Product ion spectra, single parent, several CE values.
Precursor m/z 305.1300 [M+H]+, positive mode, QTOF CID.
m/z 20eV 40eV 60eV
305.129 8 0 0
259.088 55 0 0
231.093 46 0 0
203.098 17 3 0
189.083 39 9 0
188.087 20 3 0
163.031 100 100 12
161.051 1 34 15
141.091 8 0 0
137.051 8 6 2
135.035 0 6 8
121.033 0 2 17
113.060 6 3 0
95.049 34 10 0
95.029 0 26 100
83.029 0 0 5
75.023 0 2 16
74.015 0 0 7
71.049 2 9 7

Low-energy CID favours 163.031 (C8H4FN2O+), whereas high-energy CID favours 95.029 (C6H4F+).
{"fragments": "259.088 C14H12FN2O2+, 231.093 C13H12FN2O+, 203.098 C12H12FN2+, 189.083 C11H10FN2+, 163.031 C8H4FN2O+, 161.051 C9H6FN2+, 95.049 C6H7O+, 95.029 C6H4F+", "formula": "C16H17FN2O3", "smiles": "CCOC(=O)C1(Cc2nc(-c3cccc(F)c3)no2)CCC1", "name": "ethyl 1-{[3-(3-fluorophenyl)-1,2,4-oxadiazol-5-yl]methyl}cyclobutane-1-carboxylate"}
